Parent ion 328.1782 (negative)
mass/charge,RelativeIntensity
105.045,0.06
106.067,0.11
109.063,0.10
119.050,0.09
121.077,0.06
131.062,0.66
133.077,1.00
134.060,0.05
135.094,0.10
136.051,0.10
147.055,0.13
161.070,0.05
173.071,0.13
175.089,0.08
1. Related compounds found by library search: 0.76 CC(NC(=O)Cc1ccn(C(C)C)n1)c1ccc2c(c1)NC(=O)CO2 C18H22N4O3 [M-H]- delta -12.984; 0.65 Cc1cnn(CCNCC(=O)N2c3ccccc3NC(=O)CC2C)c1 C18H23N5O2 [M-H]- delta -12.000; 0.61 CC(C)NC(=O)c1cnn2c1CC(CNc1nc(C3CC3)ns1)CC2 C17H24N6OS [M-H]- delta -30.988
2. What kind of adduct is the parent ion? [M-H]-
3. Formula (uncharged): C17H23N5O2
4. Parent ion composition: C17H22N5O2-
5. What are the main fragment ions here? 173.071 C10H9N2O-, 147.055 C8H7N2O-, 133.077 C8H9N2-, 131.062 C8H7N2-, 106.067 C7H8N-
6. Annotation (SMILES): CC(=O)Nc1ccc(C)c(NCC(=O)Nc2c(C)nn(C)c2C)c1
7. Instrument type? Bruker timsTOF Pro 2
8. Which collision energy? 60 eV
9. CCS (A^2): 191.6
